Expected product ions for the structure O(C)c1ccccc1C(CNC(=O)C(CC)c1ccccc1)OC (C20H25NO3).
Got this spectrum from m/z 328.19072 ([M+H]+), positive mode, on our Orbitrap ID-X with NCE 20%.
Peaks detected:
strong (>30%): 150.09111 [C9H12NO+]
medium (5-30%): 119.08530 [C9H11+] 296.16422 [C19H22NO2+]
weak (<5%): 91.05415 [C7H7+]
